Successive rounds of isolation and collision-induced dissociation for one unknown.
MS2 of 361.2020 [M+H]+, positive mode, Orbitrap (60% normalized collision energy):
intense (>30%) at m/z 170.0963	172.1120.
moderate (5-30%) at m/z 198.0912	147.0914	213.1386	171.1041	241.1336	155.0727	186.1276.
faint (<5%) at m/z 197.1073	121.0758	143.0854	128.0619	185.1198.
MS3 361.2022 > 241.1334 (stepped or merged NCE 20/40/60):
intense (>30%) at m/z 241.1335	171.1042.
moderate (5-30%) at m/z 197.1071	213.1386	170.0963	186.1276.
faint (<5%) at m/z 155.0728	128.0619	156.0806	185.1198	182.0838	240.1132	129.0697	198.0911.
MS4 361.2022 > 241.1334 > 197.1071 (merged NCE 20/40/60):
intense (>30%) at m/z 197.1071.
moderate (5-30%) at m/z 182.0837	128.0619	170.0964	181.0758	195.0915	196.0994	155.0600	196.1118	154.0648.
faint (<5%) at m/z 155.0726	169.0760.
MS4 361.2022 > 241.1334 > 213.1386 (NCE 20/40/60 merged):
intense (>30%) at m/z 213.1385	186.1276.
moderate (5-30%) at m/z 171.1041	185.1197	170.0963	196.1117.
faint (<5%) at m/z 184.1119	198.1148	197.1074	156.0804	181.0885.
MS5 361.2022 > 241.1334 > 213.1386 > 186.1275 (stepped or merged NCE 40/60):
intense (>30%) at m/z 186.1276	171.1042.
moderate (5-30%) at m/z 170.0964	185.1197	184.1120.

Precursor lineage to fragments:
C22H25N4O+ -(C7H8N2)-> C15H17N2O+ -(C2H4O)-> C13H13N2+
C22H25N4O+ -(C7H8N2)-> C15H17N2O+ -(CO)-> C14H17N2+ -(CHN)-> C13H16N+
{"formula": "C22H24N4O", "name": "2,6,8-TRIMETHYL-4-[4-(PYRIDIN-2-YL)PIPERAZINE-1-CARBONYL]QUINOLINE", "smiles": "Cc1cc(C)c2nc(C)cc(C(=O)N3CCN(c4ccccn4)CC3)c2c1"}
